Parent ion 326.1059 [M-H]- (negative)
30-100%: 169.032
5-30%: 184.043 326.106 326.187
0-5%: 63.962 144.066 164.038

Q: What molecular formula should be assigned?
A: C15H21NO5S
Q: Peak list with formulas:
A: 184.043 C8H10NO2S-, 169.032 C8H9O2S-, 164.038 C5H10NO3S-, 63.962 O2S-
Q: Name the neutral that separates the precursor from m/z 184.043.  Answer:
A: C7H10O3
Q: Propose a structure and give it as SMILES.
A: CCc1ccccc1S(=O)(=O)NC(CC1CCOC1)C(=O)O
Q: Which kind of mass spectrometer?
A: Orbitrap ID-X
Q: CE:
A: NCE 30
